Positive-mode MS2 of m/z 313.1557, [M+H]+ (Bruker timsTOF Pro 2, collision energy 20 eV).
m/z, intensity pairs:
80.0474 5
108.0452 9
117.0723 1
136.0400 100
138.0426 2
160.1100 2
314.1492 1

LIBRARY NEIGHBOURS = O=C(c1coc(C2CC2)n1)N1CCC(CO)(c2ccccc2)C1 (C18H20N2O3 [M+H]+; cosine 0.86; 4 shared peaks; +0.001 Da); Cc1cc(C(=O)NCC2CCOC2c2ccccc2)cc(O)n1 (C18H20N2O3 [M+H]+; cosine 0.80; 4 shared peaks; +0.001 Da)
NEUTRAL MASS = 312.1474
CANDIDATE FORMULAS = C15H27ClF2S (-1.9 ppm), C17H25ClO3 (-2.6 ppm), C18H20N2O3 (+3.3 ppm), C9H25N6O2PS (-4.2 ppm); 37 CHNOPSFCl formulas within 10 ppm
FORMULA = C18H20N2O3
SMILES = O=C(Cn1ccccc1=O)Nc1cccc(OC2CCCC2)c1
